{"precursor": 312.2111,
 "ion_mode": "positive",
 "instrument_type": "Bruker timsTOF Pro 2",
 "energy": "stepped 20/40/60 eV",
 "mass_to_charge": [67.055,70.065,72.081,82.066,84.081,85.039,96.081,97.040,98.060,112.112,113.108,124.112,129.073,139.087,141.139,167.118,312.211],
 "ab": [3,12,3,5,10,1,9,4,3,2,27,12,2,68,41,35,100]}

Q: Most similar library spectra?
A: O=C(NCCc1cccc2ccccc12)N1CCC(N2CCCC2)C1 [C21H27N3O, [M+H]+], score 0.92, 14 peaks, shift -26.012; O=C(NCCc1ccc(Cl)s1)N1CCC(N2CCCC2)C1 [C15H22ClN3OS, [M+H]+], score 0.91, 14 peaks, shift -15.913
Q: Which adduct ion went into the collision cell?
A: [M+H]+
Q: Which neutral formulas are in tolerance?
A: C16H29N3OS (+2.2 ppm), C15H31ClFNO2 (+3.5 ppm), C9H26FN9S (+7.2 ppm), C17H30NO2P (+7.7 ppm), C16H26FN3O2 (+9.4 ppm); 13 CHNOPSFCl formulas within 10 ppm
Q: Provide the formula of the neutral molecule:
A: C16H29N3OS
Q: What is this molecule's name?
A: N-[3-(ethylsulfanyl)cyclopentyl]-[1,3'-bipyrrolidine]-1'-carboxamide
Q: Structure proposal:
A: CCSC1CCC(NC(=O)N2CCC(N3CCCC3)C2)C1
